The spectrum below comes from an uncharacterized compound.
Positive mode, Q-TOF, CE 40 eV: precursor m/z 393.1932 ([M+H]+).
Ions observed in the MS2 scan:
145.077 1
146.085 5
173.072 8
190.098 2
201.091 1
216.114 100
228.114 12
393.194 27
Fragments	228.114 C13H14N3O+; 216.114 C12H14N3O+; 173.072 C10H9N2O+
Formula	C22H24N4O3
Smiles	COc1ccc(CN2CCC(NC(=O)c3ccc4nc(C)n(C)c4c3)C2=O)cc1
